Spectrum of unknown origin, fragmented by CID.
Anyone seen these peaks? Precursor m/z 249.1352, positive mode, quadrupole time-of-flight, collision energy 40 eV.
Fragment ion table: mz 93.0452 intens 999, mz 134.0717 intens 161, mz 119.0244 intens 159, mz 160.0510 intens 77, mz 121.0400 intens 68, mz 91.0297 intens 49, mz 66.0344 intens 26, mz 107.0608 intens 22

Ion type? [M+H]+
Which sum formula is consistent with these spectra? C12H16N4O2
Substructures: amide; urea; pyridine
Structure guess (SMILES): C=C(C)CNC(=O)Nc1cccc(C(=O)NC)n1
